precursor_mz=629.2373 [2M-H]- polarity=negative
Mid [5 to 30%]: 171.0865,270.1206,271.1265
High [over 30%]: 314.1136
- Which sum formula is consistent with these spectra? C16H17N3O4
- Formula, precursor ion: C32H33N6O8-
- Determine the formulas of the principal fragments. 314.1136 C16H16N3O4-
- What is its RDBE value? 10
- Instrument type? Bruker timsTOF Pro 2
- Which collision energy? 40 eV
- CCS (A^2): 248.5
